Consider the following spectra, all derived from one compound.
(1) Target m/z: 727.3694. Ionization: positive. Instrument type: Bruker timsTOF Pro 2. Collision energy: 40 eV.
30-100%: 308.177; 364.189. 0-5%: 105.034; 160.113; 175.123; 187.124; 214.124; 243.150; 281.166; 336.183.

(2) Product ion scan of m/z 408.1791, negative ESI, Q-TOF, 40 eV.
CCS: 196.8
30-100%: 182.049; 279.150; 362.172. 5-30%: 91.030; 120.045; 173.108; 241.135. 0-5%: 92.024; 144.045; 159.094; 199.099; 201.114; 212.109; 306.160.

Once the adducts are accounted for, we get 363.1811 from 727.3694 as [2M+H]+; 363.1809 from 408.1791 as [M+HCOO]-.
Predicted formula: C19H21N7O. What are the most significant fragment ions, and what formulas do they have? from the [2M+H]+ precursor, 364.189 C19H22N7O+; 187.124 C12H15N2+. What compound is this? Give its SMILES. C1CC2CN(c3ccc4nnnn4n3)CC2(CNC(=O)c2ccccc2)C1.
